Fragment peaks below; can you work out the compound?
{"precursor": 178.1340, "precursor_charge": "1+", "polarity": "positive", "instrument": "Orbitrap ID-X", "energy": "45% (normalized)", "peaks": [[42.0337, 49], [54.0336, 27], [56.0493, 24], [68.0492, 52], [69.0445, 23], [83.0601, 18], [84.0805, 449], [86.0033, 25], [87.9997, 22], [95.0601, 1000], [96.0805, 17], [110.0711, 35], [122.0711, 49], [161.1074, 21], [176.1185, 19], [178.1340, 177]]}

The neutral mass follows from [M+H]+ as 178.1340 - 1.0073 = 177.1267 Da.
Within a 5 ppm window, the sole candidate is C10H15N3 (error +0.7 ppm, RDBE 5).
Main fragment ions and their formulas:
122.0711 C6H8N3+, loss of C4H8
110.0711 C5H8N3+, loss of C5H8
95.0601 C5H7N2+, loss of C5H9N
84.0805 C5H10N+, loss of C5H6N2; tetrahydropyridinium (piperidine type)
68.0492 C4H6N+, loss of C6H10N2
42.0337 C2H4N+, loss of C8H12N2
For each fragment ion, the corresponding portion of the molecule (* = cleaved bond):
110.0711 *N(*)c1nccnc1C
95.0601 *c1nccnc1C
84.0805 *N1CCCCC1
Predicted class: Amines
Final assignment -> Modaline, C10H15N3, Cc1nccnc1N1CCCCC1
